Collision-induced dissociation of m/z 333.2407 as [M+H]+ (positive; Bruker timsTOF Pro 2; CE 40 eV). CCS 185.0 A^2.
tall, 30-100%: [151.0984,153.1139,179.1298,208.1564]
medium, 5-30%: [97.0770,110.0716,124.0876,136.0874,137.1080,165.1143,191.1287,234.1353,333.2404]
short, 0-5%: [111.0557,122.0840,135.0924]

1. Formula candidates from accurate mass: C14H29FN6O2 (-0.5 ppm), C17H28N6O (+2.9 ppm), C21H32O3 (-5.2 ppm), C18H33FO4 (-8.6 ppm); 14 CHNOPSFCl formulas within 10 ppm
2. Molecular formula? C17H28N6O
3. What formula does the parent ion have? C17H29N6O+
4. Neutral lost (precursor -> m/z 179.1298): C8H14N2O
5. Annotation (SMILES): CCc1nnc2n1CCN(C1CN(C(=O)NCC3CCCC3)C1)C2
